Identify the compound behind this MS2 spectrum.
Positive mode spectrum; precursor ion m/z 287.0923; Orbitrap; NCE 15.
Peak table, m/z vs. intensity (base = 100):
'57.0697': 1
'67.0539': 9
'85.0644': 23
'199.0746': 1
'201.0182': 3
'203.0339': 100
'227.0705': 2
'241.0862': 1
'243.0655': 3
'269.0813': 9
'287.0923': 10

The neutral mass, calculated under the [M+H-H2O]+ assumption, is 287.0923 + 17.0033 = 304.0956 Da.
28 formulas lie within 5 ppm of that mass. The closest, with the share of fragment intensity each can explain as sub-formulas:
C11H19F3O4S -0.1 ppm, 32%
C9H16N6O4S +0.7 ppm, 99%
C8H18ClFN4O5 +2.0 ppm, 99%
C16H16O6 +3.0 ppm, 99%
C14H18F2O3S +3.7 ppm, 99%
Parsimony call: C16H16O6 (+3.0 ppm, RDBE 9) beats C9H16N6O4S, which covers the fragments equally but needs more heteroatom kinds.
Fragment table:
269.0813 C16H13O4+, loss of water (H2O)
203.0339 C11H7O4+, loss of C5H8O
201.0182 C11H5O4+, loss of C5H10O
85.0644 C5H9O+, loss of C11H6O4
67.0539 C5H7+, loss of C11H8O5
Fragmentation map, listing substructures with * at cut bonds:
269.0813 *C(COc1c2occc2cc2ccc(=O)oc12)C(*)(C)C
203.0339 *Oc1c2occc2cc2ccc(=O)oc12
201.0182 *Oc1c2occc2cc2ccc(=O)oc12
Natural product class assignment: Shikimates and Phenylpropanoids > Coumarins
Name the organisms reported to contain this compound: Skimmia laureola, Rhadinothamnus rudis, Metrodorea flavida and 8 more
Compound: Heraclenol. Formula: C16H16O6. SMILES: CC(C)(O)C(O)COc1c2occc2cc2ccc(=O)oc12.
